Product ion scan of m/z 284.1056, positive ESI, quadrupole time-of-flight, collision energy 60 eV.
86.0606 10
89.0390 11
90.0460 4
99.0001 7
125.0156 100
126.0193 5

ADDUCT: [M+H]+
FORMULA: C14H18ClNO3
GROUPS: carboxylic acid; amide; benzene ring; aryl chloride
SMILES: CC(Cc1cccc(Cl)c1)C(=O)NCCCC(=O)O
NAME: 4-{2-[(3-chlorophenyl)methyl]propanamido}butanoic acid
